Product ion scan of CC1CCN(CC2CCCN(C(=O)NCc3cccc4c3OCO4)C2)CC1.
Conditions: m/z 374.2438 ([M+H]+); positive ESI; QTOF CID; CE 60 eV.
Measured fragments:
MZ=70.066|INT=32 C4H8N+,MZ=77.040|INT=18 C6H5+,MZ=79.055|INT=100 C6H7+,MZ=96.083|INT=18 C6H10N+,MZ=112.112|INT=55 C7H14N+,MZ=135.042|INT=17,MZ=162.023|INT=10,MZ=193.078|INT=13 C13H9N2+
